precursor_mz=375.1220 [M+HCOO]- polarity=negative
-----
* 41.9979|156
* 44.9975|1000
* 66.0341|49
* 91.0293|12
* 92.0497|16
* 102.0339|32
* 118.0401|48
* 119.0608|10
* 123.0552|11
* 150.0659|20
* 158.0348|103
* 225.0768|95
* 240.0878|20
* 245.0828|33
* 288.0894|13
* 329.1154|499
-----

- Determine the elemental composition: C15H15FN6O2
- Assign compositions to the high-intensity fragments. 329.1154 C15H14FN6O2-; 41.9979 CNO-
- Substructure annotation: amide, benzene ring, pyrrolidine
- In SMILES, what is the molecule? n1(CC(=O)N2CC(F)CC2c2nc(C)no2)nnc2ccccc21
- Which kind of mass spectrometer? Orbitrap ID-X
- Which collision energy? NCE 15/20/60 merged
